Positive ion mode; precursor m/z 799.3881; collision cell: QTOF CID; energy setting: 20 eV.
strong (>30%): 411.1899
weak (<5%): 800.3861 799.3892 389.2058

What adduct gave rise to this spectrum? [2M+Na]+
Monoisotopic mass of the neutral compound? 388.1998
Which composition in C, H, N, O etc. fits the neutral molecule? C21H28N2O5
The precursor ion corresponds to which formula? C42H56N4NaO10+
